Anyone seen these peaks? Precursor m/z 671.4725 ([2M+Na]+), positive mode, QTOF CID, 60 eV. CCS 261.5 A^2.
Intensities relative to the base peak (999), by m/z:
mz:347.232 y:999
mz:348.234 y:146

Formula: C18H32N2O3. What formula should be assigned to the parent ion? C36H64N4NaO6+. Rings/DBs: 4.
